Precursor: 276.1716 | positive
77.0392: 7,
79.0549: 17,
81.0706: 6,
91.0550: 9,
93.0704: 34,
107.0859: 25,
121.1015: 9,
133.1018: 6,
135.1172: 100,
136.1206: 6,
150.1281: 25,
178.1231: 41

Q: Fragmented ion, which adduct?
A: [M+H]+
Q: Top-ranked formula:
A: C15H21N3O2
Q: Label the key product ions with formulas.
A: 178.1231 C11H16NO+, 135.1172 C10H15+, 93.0704 C7H9+
Q: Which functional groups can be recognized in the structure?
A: urea
Q: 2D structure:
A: c1onc(C)c1NC(=O)N1CC2CC3CC(C2)CC1C3
Q: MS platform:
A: Bruker timsTOF Pro 2
Q: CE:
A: 40 eV
Q: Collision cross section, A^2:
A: 167.5
